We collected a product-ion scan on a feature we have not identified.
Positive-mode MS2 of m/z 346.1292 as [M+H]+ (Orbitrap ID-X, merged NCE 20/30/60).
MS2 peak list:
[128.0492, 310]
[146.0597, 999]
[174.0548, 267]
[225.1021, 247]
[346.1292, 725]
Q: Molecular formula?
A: C19H15N5O2
Q: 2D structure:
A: N#Cc1nccnc1OC1CCN(C(=O)c2nccc3ccccc23)C1
